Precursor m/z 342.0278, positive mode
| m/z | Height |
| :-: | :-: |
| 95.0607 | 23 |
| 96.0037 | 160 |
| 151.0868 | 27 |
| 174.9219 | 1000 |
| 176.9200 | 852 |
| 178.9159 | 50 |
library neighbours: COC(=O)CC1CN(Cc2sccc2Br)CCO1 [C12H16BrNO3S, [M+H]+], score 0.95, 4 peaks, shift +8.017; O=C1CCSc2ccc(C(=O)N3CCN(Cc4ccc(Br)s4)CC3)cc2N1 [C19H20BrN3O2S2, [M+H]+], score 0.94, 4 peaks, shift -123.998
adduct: [M+H]+
neutral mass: 341.0197
formula: C13H16BrN3OS
smiles: Cn1ccnc1C1OCCC1NCc1ccc(Br)s1
instrument: Bruker timsTOF Pro 2
collision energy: 40 eV
ccs: 163.5
